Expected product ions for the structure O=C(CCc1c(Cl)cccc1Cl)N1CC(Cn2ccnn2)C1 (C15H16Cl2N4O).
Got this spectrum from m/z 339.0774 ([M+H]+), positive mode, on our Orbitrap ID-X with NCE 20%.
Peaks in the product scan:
70.0650 / 0.22, 139.0977 / 0.08, 140.0817 / 0.55, 172.9920 / 0.17,
200.9869 / 0.06, 214.0187 / 0.03, 270.0450 / 0.06, 339.0772 / 1.00
